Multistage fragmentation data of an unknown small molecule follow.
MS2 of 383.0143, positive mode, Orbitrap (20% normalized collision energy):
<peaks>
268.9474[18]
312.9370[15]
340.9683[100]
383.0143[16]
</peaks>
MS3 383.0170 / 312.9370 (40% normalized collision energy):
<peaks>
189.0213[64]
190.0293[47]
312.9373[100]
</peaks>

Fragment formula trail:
C16H17BrClN2O2+, minus C5H10 gives C11H7BrClN2O2+
- Adduct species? [M+H-H2O]+
- Neutral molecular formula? C16H18BrClN2O3
- Annotated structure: CCOC(=O)c1nc(Br)n(C(C)C)c1C(O)c1ccc(Cl)cc1
